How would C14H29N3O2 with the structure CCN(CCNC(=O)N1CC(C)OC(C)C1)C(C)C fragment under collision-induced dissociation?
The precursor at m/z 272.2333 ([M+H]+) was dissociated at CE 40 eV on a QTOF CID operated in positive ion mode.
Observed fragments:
ions = [(185.1291, 100, "C9H17N2O2+"), (127.0873, 25, "C6H11N2O+"), (84.0451, 6, "C4H6NO+"), (115.0873, 6, "C5H11N2O+"), (157.1340, 5, "C8H17N2O+"), (167.1187, 4, "C9H15N2O+"), (98.0970, 4, "C6H12N+"), (142.0866, 3, "C7H12NO2+"), (100.0762, 2, "C5H10NO+")]
CCS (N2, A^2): 167.7
